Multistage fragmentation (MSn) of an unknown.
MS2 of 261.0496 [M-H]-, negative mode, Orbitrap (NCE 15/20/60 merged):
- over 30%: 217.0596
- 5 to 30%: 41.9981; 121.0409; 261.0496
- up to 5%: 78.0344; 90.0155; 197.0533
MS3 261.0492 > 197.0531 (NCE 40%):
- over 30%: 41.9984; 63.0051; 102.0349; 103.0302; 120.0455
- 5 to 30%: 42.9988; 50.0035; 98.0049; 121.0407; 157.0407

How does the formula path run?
C10H8F3N2O3- -(CHFO2)-> C9H7F2N2O-
Based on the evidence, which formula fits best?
C10H9F3N2O3
Deduced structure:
O=C(O)c1cccc(C(=O)NCCC(F)(F)F)n1
